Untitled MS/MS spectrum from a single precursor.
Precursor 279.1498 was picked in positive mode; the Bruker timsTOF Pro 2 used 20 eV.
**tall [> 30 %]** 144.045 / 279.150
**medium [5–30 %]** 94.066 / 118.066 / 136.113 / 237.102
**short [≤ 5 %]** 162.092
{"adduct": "[M+H]+", "neutral_mass": "278.1419", "precursor_ion": "C18H19N2O+", "fragments": "237.102 C15H13N2O+; 144.045 C9H6NO+; 136.113 C9H14N+; 118.066 C8H8N+; 94.066 C6H8N+", "neutral_losses": "C3H6 (propene) to 237.102", "formula": "C18H18N2O", "rdbe": "11", "groups": "amide; benzene ring; indole", "name": "N-[4-(propan-2-yl)phenyl]-1H-indole-3-carboxamide", "smiles": "CC(C)c1ccc(NC(=O)c2c[nH]c3ccccc23)cc1"}
